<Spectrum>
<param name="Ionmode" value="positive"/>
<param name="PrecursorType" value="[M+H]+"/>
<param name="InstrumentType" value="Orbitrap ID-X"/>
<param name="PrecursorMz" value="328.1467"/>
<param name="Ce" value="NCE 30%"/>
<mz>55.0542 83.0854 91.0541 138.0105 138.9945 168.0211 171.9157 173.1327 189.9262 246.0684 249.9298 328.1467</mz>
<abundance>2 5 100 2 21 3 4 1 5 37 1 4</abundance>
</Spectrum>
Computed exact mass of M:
327.1390
Formula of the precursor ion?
C20H23ClNO+
Product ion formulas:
246.0684 C14H13ClNO+; 138.9945 C7H4ClO+; 91.0541 C7H7+
Suggest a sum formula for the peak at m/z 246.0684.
C14H13ClNO+
Which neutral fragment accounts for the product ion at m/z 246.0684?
C6H10
Which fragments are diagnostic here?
91.0541 = benzyl/tropylium
Provide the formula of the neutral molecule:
C20H22ClNO
From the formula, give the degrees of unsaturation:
10
Groups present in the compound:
amide, benzene ring, aryl chloride
Connectivity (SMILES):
O=C(c1ccc(Cl)cc1)N(Cc1ccccc1)C1CCCCC1
Which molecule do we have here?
FPS-ZM1
